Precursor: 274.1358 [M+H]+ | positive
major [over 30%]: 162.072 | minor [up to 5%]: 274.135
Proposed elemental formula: C15H16FN3O
Annotate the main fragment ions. 162.072 C10H9FN+
Deduced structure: c1(CCNC(=O)C(C)(C)C#N)c[nH]c2cc(F)ccc12
Instrument: Bruker timsTOF Pro 2
CE: 20 eV
Collision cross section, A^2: 160.0
